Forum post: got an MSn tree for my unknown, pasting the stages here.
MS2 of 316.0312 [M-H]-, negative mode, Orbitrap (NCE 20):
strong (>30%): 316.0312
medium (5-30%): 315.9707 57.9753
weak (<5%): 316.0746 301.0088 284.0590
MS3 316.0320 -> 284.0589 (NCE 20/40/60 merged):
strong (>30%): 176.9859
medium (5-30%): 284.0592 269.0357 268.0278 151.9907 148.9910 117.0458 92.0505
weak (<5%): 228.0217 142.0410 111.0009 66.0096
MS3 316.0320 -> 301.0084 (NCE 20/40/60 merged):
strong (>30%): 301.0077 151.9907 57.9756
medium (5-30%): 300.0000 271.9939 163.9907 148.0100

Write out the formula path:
C15H11ClN3OS- -(S)-> C15H11ClN3O-
C15H11ClN3OS- -(CH3)-> C14H8ClN3OS-
From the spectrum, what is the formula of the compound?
C15H12ClN3OS
Which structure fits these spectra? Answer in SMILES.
COc1ccc(Cl)cc1-c1n[nH]c(=S)n1-c1ccccc1
